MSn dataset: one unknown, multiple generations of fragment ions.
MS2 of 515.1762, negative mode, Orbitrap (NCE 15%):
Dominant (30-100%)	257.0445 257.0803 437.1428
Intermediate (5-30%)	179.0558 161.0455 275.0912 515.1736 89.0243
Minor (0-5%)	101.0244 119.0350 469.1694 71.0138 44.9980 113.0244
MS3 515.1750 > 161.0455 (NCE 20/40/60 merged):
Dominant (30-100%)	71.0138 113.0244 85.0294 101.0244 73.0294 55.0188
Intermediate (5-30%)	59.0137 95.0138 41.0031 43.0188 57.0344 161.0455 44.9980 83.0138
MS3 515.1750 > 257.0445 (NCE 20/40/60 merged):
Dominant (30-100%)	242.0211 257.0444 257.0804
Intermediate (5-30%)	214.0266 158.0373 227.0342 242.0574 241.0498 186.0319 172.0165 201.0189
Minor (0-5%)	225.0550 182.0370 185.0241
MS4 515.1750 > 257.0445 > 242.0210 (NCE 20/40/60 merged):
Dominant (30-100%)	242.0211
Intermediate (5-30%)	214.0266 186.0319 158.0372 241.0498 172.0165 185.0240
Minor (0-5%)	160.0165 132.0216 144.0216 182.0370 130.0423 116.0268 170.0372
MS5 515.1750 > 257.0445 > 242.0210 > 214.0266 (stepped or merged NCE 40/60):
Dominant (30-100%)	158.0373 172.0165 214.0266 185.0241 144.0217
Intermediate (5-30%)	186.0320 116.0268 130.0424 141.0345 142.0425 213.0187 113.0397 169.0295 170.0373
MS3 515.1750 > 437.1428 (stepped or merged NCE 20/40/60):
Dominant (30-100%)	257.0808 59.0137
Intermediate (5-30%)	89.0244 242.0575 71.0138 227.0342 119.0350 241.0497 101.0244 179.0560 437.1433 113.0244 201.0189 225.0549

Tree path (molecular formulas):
C23H31O13- -(C17H22O8)-> C6H9O5-
C23H31O13- -(C2H6O3)-> C21H25O10-
ADDUCT	[M+HCOO]-
FORMULA	C22H30O11
NP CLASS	Shikimates and Phenylpropanoids; Coumarins
SMILES	COc1cc2oc(=O)ccc2c(OC)c1CC(O)C(C)(C)OC1OC(CO)C(O)C(O)C1O
